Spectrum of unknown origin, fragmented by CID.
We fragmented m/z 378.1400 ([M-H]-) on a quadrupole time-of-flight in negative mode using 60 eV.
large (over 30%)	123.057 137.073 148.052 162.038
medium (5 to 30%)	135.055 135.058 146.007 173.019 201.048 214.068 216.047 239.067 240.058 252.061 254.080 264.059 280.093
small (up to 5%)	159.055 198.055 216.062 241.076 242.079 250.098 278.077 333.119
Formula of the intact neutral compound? C20H21N5OS
Any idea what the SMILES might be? Cc1nc(O)c2c(n1)CN(c1nc(C3CC3)nc3sc4c(c13)CCCC4)C2
